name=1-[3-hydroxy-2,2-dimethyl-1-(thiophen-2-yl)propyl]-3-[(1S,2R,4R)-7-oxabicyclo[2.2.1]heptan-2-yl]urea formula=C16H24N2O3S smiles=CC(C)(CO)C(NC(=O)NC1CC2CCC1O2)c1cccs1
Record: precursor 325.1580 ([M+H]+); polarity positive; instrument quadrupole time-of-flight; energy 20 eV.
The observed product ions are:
high | 111.0269	157.0975 [C7H13N2O2+]	169.0685 [C9H13OS+]
mid | 97.0115 [C5H5S+]	139.0572 [C8H11S+]	151.0589 [C9H11S+]
